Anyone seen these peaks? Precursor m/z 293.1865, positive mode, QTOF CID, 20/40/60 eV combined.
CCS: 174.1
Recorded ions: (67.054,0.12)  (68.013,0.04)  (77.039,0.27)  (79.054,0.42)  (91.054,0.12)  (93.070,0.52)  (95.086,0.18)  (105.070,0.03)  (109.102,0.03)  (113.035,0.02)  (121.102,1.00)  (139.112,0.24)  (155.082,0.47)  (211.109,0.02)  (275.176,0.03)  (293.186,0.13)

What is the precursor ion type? [M+H]+. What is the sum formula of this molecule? C16H24N2O3. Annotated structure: CC(C)c1cc(C(=O)NC2CCOC23CCCCC3)on1.
